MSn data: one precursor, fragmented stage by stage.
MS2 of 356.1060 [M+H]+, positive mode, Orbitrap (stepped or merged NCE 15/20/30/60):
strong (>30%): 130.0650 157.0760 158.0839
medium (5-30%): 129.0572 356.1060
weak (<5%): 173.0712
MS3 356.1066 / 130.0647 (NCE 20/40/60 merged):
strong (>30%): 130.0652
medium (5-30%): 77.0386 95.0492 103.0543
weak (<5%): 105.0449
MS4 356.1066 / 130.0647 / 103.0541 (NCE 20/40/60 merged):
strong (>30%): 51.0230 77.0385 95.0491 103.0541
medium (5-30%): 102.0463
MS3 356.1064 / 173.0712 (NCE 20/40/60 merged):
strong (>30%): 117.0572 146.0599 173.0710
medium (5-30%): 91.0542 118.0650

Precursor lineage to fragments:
C18H18N3O3S+, minus C9H10N2O3S gives C9H8N+, minus CHN gives C8H7+
1. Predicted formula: C18H17N3O3S
2. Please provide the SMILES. CNC(=O)c1ccc(S(=O)(=O)N(C)c2cccc3cccnc23)cc1
